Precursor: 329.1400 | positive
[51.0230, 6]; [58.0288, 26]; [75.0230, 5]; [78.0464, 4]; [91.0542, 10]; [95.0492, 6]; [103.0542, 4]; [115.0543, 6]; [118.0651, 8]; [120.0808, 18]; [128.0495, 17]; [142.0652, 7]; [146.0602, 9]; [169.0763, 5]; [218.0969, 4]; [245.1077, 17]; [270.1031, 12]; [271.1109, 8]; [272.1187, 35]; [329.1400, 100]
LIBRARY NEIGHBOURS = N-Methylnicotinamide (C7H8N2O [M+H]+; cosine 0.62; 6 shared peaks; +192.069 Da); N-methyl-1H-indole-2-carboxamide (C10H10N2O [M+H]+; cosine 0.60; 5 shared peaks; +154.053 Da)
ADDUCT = [M+H]+
FORMULA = C20H16N4O
PRECURSOR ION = C20H17N4O+
FRAGMENTS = 272.1187 C18H14N3+, 270.1031 C18H12N3+, 118.0651 C8H8N+, 75.0230 C6H3+, 58.0288 C2H4NO+
NAME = AZ32
SMILES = CNC(=O)c1ccc(-c2cnc3cnc(-c4ccccc4)cn23)cc1
INSTRUMENT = Orbitrap ID-X, MSn scans merged into one pseudo-MS2
COLLISION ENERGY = merged NCE 20/40/60
